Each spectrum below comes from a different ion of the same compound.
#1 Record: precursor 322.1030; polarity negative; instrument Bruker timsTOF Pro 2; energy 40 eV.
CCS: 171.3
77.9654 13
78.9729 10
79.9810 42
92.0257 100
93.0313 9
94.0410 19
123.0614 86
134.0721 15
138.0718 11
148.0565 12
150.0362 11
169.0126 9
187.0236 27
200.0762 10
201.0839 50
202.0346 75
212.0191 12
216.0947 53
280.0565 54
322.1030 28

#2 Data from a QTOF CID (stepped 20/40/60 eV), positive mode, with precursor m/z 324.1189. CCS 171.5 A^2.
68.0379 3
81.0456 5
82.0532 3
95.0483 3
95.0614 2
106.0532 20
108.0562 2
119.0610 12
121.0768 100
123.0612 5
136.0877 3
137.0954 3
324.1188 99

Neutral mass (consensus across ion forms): 323.1103 from 322.1030 as [M-H]-, 323.1116 from 324.1189 as [M+H]+
Determine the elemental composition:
C15H18FN3O2S
Base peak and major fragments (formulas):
from the [M+H]+ precursor, 123.0612 C8H8F+, 68.0379 C3H4N2+
Please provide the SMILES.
Cc1cc(F)cc(C)c1S(=O)(=O)NC1CC(C)n2ccnc21
